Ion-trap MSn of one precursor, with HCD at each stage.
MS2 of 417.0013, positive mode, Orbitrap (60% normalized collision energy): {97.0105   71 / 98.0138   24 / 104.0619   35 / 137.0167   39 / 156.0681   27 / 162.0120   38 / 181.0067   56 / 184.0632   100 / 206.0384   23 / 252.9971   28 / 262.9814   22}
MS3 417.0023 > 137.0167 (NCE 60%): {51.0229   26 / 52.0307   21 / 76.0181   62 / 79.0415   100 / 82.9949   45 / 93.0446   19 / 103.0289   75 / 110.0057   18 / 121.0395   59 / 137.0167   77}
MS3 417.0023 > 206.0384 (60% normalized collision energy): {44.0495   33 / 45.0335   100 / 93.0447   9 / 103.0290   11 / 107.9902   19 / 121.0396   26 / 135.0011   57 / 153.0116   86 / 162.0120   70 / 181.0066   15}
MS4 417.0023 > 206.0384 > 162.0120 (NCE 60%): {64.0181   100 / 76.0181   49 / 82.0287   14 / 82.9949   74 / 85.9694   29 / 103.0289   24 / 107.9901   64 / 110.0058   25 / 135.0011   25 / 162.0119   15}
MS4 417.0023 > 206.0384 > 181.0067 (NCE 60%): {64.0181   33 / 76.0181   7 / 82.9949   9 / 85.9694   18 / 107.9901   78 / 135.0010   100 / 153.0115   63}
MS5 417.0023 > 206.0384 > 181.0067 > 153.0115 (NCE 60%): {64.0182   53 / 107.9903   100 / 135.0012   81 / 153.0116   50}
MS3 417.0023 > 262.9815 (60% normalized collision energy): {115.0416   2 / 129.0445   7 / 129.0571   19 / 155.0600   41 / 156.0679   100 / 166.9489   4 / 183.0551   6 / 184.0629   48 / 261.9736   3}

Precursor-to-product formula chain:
C17H14BrN4O2S+ -(C11H9BrN2O2)-> C6H5N2S+
C17H14BrN4O2S+ -(C8H6BrNO)-> C9H8N3OS+ -(C2H4O)-> C7H4N3S+
C17H14BrN4O2S+ -(C6H6N2OS)-> C11H8BrN2O+
Which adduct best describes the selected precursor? [M+H]+. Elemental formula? C17H13BrN4O2S. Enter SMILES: c1c(Br)cccc1C1C(=O)NCCN1C(=O)c1nc2cccnc2s1.
